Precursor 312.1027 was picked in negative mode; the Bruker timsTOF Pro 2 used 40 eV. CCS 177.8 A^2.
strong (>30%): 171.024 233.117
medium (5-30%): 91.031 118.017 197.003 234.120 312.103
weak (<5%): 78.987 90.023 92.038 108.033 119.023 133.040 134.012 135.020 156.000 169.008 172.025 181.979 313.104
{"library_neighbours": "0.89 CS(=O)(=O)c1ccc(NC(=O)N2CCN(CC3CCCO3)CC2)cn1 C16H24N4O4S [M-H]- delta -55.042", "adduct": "[M-H]-", "neutral_mass": "313.1096", "formula": "C13H19N3O4S", "smiles": "CN(CC1CCOC1)C(=O)Nc1ccc(S(C)(=O)=O)nc1"}
